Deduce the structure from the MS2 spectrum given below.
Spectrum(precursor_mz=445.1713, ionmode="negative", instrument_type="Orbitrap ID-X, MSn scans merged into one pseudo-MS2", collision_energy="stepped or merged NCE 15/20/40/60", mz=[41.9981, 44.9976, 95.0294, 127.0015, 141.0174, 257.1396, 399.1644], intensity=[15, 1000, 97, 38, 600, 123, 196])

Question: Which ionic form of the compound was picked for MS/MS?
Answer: [M+HCOO]-
Question: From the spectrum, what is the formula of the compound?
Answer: C21H25FN4OS
Question: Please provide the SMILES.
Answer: O=C(CSc1ccc(F)cc1)NC1CCN(c2cc3c(nn2)CCCC3)CC1
